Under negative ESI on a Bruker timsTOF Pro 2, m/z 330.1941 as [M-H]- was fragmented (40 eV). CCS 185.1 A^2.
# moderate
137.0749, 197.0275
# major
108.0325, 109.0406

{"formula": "C17H25N5O2", "groups": "urea; pyridine; pyrazole", "smiles": "CCOc1ncccc1NC(=O)NC(C)Cc1c(C)nn(C)c1C", "name": "1-(2-ethoxypyridin-3-yl)-3-[1-(1,3,5-trimethyl-1H-pyrazol-4-yl)propan-2-yl]urea"}
